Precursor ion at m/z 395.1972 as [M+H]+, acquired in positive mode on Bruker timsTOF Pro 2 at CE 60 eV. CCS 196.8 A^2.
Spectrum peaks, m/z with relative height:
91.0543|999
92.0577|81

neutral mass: 394.1893
diagnostic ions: 91.0543 = benzyl/tropylium
formula: C23H26N2O4
smiles: COCC1(O)CCOCC1NC(=O)c1cn(Cc2ccccc2)c2ccccc12
